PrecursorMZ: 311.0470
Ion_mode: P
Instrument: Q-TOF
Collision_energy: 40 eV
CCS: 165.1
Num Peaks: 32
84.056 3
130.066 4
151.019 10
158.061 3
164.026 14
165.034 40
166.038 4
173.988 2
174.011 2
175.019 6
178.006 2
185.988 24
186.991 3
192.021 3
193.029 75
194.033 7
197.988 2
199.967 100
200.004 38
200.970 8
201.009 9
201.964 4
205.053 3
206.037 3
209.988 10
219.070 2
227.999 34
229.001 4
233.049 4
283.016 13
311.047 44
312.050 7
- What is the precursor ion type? [M+H]+
- Determine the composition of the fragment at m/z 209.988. C10H6Cl2N+
- What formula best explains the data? C13H12Cl2N4O
- Substructures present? amide; benzene ring; aryl chloride
- SMILES: Cn1nncc1C(=O)N1CCCc2cc(Cl)cc(Cl)c21
- Any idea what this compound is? 6,8-dichloro-1-(1-methyl-1H-1,2,3-triazole-5-carbonyl)-1,2,3,4-tetrahydroquinoline
